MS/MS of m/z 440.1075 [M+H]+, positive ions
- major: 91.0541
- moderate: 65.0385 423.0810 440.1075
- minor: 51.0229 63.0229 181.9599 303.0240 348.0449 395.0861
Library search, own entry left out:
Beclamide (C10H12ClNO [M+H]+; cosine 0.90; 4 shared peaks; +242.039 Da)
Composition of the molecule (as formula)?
C21H22BrN5O
What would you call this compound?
1-[4-benzyl-5-(3-bromophenyl)-4H-1,2,4-triazol-3-yl]piperidine-4-carboxamide
Any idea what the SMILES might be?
c1(N2CCC(C(N)=O)CC2)nnc(-c2cccc(Br)c2)n1Cc1ccccc1
MS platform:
Orbitrap ID-X, MSn scans merged into one pseudo-MS2
Collision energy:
stepped or merged NCE 20/30/40/60
